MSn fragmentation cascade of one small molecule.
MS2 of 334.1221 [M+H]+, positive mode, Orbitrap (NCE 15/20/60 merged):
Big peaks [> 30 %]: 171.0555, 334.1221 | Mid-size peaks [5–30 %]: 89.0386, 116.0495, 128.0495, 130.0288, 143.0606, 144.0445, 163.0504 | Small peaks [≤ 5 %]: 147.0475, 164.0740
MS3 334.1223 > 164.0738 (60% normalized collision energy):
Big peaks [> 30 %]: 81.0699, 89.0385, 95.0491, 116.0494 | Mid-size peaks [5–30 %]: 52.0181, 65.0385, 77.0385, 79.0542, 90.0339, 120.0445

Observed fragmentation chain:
C16H20N3O3S+ -(C10H6N2O)-> C6H14NO2S+
{"formula": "C16H19N3O3S", "smiles": "O=C(NCC1CCCS(=O)(=O)C1)c1ccnn1-c1ccccc1"}
